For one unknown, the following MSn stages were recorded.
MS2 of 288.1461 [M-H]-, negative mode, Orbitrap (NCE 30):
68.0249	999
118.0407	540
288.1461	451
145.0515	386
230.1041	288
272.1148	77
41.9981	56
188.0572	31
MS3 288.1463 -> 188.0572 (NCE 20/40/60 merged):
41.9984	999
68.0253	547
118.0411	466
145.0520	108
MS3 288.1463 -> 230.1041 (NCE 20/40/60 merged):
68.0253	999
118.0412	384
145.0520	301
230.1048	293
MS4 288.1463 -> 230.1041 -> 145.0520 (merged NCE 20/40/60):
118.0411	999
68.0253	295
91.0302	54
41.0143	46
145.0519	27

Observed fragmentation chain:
C14H18N5O2- -(C6H12O)-> C8H6N5O-
C14H18N5O2- -(C3H6O)-> C11H12N5O- -(C4H7NO)-> C7H5N4-
Question: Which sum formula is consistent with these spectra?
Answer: C14H19N5O2
Question: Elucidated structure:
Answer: CC(C)(O)C(C)(C)NC(=O)c1ccc(-n2cncn2)nc1
